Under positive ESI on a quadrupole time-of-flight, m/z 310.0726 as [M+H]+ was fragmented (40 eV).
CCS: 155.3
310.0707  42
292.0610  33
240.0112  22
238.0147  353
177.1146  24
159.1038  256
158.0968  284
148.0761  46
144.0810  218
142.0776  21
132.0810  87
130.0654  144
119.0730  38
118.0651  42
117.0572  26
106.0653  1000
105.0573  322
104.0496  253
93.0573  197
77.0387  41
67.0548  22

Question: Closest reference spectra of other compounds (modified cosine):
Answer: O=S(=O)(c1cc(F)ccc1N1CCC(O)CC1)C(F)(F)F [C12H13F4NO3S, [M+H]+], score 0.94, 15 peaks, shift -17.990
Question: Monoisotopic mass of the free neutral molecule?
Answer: 309.0646
Question: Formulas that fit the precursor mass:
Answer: C12H14F3NO3S (+2.2 ppm), C10H16F5NS2 (+2.9 ppm), C7H10ClF2N9O (-3.8 ppm), C6H15Cl2F2N7O (-9.7 ppm); 58 CHNOPSFCl formulas within 10 ppm
Question: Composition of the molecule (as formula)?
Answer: C12H14F3NO3S
Question: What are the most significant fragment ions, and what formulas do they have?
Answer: 238.0147 C8H7F3NO2S+, 158.0968 C11H12N+, 106.0653 C7H8N+, 105.0573 C7H7N+, 104.0496 C7H6N+
Question: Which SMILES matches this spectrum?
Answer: O=S(=O)(c1ccccc1N1CCC(O)CC1)C(F)(F)F
Question: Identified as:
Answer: 1-(2-trifluoromethanesulfonylphenyl)piperidin-4-ol
